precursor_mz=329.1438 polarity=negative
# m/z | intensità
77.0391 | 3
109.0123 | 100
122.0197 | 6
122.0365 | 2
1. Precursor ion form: [M-H]-
2. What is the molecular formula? C17H22N4OS
3. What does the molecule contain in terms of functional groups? amide; thioether; benzene ring
4. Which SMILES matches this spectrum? CC(C)C(Sc1ccccc1)C(=O)NCc1nnc2n1CCC2
5. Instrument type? Bruker timsTOF Pro 2
6. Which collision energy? 40 eV
7. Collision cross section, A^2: 178.7
